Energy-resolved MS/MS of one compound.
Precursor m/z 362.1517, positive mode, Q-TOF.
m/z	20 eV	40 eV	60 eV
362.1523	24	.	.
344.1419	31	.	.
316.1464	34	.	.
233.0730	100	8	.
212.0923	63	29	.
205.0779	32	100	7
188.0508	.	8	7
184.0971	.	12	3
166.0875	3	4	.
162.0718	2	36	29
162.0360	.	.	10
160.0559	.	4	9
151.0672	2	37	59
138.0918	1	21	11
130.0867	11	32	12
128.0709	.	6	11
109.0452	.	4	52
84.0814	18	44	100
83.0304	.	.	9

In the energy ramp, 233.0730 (C12H10FN2O2+) starts as the base peak and 84.0814 (C5H10N+) ends as it.
1. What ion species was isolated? [M+H]+
2. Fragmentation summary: 344.1419 C18H19FN3O3+, 316.1464 C17H19FN3O2+, 233.0730 C12H10FN2O2+, 205.0779 C11H10FN2O+, 184.0971 C9H14NO3+, 151.0672 C8H8FN2+, 138.0918 C8H12NO+, 130.0867 C6H12NO2+
3. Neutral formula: C18H20FN3O4
4. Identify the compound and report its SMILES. Cc1ccc(-c2noc(CCC(=O)N3CCCCC3C(=O)O)n2)cc1F
